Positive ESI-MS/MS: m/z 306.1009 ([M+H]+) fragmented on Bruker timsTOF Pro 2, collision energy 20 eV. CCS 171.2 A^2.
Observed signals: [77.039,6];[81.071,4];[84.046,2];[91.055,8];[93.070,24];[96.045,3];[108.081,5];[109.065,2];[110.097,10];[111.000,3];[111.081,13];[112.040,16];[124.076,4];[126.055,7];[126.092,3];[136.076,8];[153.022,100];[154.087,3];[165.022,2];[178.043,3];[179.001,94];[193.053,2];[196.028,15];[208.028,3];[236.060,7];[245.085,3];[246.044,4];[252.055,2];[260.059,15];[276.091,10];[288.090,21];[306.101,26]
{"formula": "C15H16ClN3O2", "smiles": "Clc1cccc(-c2noc(NC3CCOC3C3CC3)n2)c1"}
